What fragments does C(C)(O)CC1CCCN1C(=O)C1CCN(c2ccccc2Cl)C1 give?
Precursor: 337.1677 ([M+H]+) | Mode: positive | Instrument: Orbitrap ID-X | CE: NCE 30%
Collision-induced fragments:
```text
70.0648 [55] (C4H8N+)
112.1117 [54] (C7H14N+)
130.1223 [59] (C7H16NO+)
180.0571 [90] (C10H11ClN+)
180.1383 [20] (C11H18NO+)
208.0522 [58] (C11H11ClNO+)
226.0629 [13]
277.1104 [33] (C15H18ClN2O+)
319.1570 [100] (C18H24ClN2O+)
337.1676 [83] (C18H26ClN2O2+)
```
